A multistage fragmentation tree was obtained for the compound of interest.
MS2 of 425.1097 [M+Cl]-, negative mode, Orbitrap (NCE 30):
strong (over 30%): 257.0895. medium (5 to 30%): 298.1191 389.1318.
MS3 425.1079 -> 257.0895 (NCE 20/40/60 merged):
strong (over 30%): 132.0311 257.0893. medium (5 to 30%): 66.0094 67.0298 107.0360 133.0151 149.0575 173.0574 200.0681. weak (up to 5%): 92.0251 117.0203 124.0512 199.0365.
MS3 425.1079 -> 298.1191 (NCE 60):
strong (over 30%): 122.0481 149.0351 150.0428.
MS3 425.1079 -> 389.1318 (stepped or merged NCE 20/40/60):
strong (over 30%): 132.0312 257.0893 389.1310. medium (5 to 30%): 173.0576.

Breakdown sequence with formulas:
C15H18ClN8O5- -(ClH)-> C15H17N8O5-
Formula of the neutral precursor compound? C15H18N8O5. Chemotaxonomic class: Nucleosides, nucleotides, and analogues > Purine nucleosides. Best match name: Regadenoson. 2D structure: CNC(=O)c1cnn(-c2nc(N)c3ncn(C4OC(CO)C(O)C4O)c3n2)c1.
